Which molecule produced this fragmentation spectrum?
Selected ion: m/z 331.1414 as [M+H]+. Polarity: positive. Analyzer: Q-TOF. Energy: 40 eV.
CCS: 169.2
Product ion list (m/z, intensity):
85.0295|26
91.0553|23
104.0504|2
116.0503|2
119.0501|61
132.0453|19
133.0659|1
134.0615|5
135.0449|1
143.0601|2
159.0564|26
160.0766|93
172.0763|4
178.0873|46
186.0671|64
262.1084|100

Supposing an [M+H]+ ion, M works out to 331.1414 - 1.0073 = 330.1341 Da.
57 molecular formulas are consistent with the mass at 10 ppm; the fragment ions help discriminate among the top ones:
C13H19FN4O5 +0.5 ppm, 100%
C16H18N4O4 +4.0 ppm, 100%
C11H19ClN8O2 +6.6 ppm, 99%
C10H19N8O3P +7.1 ppm, 100%
Equal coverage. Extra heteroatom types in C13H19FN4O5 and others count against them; C16H18N4O4 stands (+4.0 ppm, RDBE 10).
Main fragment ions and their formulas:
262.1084 C14H16NO4+, loss of C2H3N3
186.0671 C10H8N3O+, loss of C6H11NO3
178.0873 C10H12NO2+, loss of C6H7N3O2
160.0766 C10H10NO+, loss of C6H9N3O3
119.0501 C8H7O+, loss of C8H12N4O3
Substructure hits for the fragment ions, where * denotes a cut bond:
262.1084 *Cc1ccccc1C(=O)N1CCOC(CC(=O)O)C1
186.0671 *C(=O)c1ccccc1Cn1cncn1
119.0501 *Cc1ccccc1C(*)=O
Answer: C16H18N4O4, O=C(O)CC1CN(C(=O)c2ccccc2Cn2cncn2)CCO1
